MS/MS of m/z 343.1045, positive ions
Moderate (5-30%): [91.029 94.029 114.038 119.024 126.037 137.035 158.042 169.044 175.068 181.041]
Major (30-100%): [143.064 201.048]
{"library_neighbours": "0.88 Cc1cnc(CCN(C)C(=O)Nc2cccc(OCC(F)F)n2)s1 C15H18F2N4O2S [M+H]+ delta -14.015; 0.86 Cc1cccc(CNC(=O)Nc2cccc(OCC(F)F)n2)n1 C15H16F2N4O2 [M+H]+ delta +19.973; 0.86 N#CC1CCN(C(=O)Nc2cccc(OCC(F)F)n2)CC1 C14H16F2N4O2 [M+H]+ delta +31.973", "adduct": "[M+H]+", "neutral_mass": "342.0962", "formula": "C14H16F2N4O2S", "precursor_ion": "C14H17F2N4O2S+", "groups": "urea; pyridine; thiazole", "smiles": "CC(CNC(=O)Nc1cccc(OCC(F)F)n1)c1nccs1", "name": "1-[6-(2,2-difluoroethoxy)pyridin-2-yl]-3-[2-(1,3-thiazol-2-yl)propyl]urea", "instrument": "Bruker timsTOF Pro 2", "collision_energy": "20/40/60 eV combined", "ccs": "170.2"}
